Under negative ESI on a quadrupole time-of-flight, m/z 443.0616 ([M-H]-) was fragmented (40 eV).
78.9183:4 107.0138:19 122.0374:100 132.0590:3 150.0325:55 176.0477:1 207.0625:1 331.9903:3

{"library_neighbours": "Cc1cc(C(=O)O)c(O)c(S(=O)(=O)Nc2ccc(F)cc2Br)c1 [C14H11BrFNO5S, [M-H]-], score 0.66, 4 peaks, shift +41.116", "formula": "C21H21BrN2O4", "fragments": "150.0325 C8H6O3-, 122.0374 C7H6O2-, 78.9183 Br-", "rdbe": "12", "smiles": "C=CCOc1ccc(C(=O)N2CCNC(=O)C2c2ccc(Br)cc2)cc1OC"}
